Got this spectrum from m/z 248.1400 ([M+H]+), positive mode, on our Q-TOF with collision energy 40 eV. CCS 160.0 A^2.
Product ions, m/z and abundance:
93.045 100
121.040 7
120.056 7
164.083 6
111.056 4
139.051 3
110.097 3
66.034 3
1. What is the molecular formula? C13H17N3O2
2. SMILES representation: Nc1ccnc(C(=O)N2CCOC3CCCC32)c1
